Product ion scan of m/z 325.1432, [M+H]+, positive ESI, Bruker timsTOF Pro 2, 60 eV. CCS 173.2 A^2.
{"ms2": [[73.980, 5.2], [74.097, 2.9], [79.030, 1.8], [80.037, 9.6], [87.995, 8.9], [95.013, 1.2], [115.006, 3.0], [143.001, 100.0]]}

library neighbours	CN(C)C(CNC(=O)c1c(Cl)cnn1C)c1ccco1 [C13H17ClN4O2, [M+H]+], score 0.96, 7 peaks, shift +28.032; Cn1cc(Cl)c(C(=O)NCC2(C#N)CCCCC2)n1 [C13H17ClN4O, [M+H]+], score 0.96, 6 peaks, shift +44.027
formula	C15H21ClN4O2
fragments	143.001 C5H4ClN2O+; 115.006 C4H4ClN2+; 80.037 C4H4N2+
smiles	CCN(CC)C(CNC(=O)c1c(Cl)cnn1C)c1ccco1
